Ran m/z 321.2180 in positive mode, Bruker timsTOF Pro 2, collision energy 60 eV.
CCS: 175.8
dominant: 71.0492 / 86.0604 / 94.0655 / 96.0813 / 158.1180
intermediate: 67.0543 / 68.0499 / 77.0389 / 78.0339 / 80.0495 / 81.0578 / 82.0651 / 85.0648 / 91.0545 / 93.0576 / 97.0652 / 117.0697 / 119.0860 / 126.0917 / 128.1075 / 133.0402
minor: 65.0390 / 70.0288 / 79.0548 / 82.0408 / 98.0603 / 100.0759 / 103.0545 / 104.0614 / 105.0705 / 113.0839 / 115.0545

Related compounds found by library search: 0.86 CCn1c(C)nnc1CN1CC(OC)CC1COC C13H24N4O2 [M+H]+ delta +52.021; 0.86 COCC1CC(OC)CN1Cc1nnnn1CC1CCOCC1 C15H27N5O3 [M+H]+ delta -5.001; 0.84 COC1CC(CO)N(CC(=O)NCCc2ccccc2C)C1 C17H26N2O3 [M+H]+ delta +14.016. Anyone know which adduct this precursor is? [M+H]+. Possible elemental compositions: C11H28N8OS (+0.1 ppm), C18H28N2O3 (+2.3 ppm), C13H29ClN6O (+5.0 ppm), C16H25FN6 (-5.5 ppm), C12H29N6O2P (+5.5 ppm); 15 CHNOPSFCl formulas within 10 ppm. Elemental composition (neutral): C18H28N2O3. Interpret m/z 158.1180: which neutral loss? C10H13NO. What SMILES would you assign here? COCC1CC(OC)CN1CC(=O)NCCc1ccccc1C.
